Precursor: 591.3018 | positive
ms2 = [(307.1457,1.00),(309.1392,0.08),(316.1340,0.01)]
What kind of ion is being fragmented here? [2M+Na]+. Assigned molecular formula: C14H24N2O2S. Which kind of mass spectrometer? Bruker timsTOF Pro 2. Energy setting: stepped 20/40/60 eV. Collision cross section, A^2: 251.0.
